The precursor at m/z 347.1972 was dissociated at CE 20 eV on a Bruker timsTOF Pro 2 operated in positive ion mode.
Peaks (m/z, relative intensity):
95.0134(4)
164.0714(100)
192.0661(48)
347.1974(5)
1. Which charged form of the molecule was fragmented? [M+H]+
2. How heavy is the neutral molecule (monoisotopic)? 346.1893
3. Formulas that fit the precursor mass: C11H28ClFN6O3 (+1.1 ppm), C19H26N2O4 (+1.9 ppm), C16H30ClF3O2 (+3.7 ppm), C15H30F3O3P (+4.2 ppm), C24H26O2 (-9.7 ppm); 38 CHNOPSFCl formulas within 10 ppm
4. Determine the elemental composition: C19H26N2O4
5. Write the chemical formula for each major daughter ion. 192.0661 C10H10NO3+; 164.0714 C9H10NO2+; 95.0134 C5H3O2+
6. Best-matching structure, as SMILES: CCOC1CC(NC(=O)C2CCCN2C(=O)c2ccco2)C12CCC2
